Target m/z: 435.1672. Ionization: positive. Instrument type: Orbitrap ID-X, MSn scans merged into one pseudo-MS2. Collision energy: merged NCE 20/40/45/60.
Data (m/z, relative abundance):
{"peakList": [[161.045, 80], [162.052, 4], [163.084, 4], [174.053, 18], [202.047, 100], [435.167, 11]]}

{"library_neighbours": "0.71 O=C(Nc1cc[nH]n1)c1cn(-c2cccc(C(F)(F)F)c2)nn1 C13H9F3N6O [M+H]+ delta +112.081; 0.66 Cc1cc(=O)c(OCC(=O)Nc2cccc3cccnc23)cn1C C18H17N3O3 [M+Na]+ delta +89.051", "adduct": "[M+Na]+", "neutral_mass": "412.1780", "candidate_formulas": "C18H28N4O5S (-0.1 ppm), C22H28F3O2P (+0.2 ppm), C18H34ClO6P (-0.4 ppm), C19H29FN4OS2 (+3.1 ppm); 64 CHNOPSFCl formulas within 5 ppm", "formula": "C18H28N4O5S", "rdbe": "7", "smiles": "Cc1cc(=O)c(OCC(=O)N2CCCN(S(=O)(=O)N3CCCC3)CC2)cn1C"}
